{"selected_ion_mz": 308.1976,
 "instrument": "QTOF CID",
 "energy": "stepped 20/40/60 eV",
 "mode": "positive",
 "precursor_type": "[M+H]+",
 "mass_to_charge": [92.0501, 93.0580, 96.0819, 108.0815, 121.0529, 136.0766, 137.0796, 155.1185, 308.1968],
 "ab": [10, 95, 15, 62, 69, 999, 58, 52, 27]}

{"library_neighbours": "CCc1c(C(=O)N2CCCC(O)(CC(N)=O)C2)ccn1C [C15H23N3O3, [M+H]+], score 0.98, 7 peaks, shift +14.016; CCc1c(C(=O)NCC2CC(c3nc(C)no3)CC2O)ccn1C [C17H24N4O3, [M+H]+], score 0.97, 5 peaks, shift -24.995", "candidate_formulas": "C13H26FN3O4 (-1.3 ppm), C16H25N3O3 (+2.4 ppm), C14H30NO4P (-3.0 ppm), C13H29N3O3S (-8.6 ppm); 14 CHNOPSFCl formulas within 10 ppm", "formula": "C16H25N3O3", "precursor_ion": "C16H26N3O3+", "fragments": "136.0766 C8H10NO+, 121.0529 C7H7NO+, 93.0580 C6H7N+", "rdbe": "6", "groups": "amide; alcohol; piperidine", "smiles": "CCc1c(C(=O)N2CCCC(O)(CC(=O)NC)C2)ccn1C"}
